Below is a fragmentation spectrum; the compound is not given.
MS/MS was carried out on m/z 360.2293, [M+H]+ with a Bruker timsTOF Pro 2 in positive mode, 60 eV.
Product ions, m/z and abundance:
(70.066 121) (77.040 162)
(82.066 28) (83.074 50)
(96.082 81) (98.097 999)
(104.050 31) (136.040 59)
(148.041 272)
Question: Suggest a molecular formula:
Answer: C20H29N3O3
Question: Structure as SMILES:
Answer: CC(C)CN(C(=O)CCn1c(=O)oc2ccccc21)C1CCN(C)CC1
